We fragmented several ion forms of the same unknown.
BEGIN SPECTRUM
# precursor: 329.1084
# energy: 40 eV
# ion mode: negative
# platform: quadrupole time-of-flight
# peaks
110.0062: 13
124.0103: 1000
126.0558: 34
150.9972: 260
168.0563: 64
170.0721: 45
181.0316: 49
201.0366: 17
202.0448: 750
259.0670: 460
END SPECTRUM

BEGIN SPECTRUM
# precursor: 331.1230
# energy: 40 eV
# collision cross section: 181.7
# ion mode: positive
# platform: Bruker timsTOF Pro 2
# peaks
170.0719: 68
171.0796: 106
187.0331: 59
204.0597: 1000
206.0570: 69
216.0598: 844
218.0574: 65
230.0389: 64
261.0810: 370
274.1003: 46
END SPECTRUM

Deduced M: 330.1157 from 329.1084 as [M-H]-, 330.1157 from 331.1230 as [M+H]+.
Formula: C16H18N4O2S
Fragments: from the [M+H]+ precursor, 261.0810 C12H13N4OS+, 230.0389 C11H8N3OS+, 216.0598 C11H10N3S+, 204.0597 C10H10N3S+, 187.0331 C10H7N2S+
Smiles: CCCC(=O)NCC(=O)Nc1ccnc(Sc2ccccn2)c1
